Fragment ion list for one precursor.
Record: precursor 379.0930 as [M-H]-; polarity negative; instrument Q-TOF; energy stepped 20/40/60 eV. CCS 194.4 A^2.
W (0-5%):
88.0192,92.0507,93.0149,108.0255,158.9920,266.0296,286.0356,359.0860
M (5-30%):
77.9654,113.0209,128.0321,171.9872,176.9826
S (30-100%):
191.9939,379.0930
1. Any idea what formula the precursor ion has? C18H17F2N2O3S-
2. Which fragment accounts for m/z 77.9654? NO2S-
3. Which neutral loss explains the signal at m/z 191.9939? C12H13NO
4. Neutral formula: C18H18F2N2O3S
5. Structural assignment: O=C(Nc1ccccc1)C1CCN(S(=O)(=O)c2cccc(F)c2F)CC1
